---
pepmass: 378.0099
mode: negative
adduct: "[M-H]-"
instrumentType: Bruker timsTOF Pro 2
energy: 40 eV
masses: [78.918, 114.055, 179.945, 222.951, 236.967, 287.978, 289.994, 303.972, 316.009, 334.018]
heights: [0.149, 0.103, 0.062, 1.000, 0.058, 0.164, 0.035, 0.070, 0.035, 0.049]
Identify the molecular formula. C15H14BrN3O4
Best-matching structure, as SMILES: O=C(O)C1CCCN1C(=O)Cn1cnc2ccc(Br)cc2c1=O
